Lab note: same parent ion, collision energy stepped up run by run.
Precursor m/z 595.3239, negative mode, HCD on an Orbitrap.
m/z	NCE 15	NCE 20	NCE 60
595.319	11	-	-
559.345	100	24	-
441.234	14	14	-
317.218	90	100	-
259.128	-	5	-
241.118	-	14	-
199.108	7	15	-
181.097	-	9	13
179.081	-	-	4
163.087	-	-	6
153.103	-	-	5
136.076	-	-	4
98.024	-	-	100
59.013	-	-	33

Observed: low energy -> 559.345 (C25H47N6O8-) base peak; high energy -> 98.024 (C4H4NO2-) base peak.
Question: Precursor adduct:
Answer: [M+Cl]-
Question: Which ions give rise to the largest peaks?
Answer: 559.345 C25H47N6O8-, 441.234 C20H33N4O7-, 317.218 C14H29N4O4-, 98.024 C4H4NO2-, 59.013 C2H3O2-
Question: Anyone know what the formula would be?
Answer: C25H48N6O8
Question: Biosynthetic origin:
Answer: Fatty acids / Fatty amides
Question: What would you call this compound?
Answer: deferoxamine
Question: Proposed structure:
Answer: N(CCCCCN(O)C(=O)CCC(=O)NCCCCCN(O)C(C)=O)C(=O)CCC(=O)N(O)CCCCCN
Question: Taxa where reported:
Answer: Streptomyces coelicolor, Streptomyces albidoflavus, Streptomyces pilosus, Streptomyces venezuelae, among others
